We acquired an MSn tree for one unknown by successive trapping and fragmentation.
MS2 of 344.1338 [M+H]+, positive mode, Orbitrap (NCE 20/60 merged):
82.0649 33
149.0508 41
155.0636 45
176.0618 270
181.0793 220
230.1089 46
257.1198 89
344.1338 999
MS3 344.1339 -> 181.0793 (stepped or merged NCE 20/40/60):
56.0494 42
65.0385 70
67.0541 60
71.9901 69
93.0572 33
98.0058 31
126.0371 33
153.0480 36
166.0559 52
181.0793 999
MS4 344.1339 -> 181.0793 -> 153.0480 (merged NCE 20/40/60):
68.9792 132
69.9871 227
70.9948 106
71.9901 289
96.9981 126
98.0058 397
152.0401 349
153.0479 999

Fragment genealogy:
C17H19FN5S+ -(C8H6FN3)-> C9H13N2S+ -(C2H4)-> C7H9N2S+
Empirical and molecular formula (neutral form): C17H18FN5S. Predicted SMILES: CCc1nnc(C2CCN(c3ncnc4ccc(F)cc34)CC2)s1. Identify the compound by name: 4-[4-(5-ethyl-1,3,4-thiadiazol-2-yl)piperidin-1-yl]-6-fluoroquinazoline.
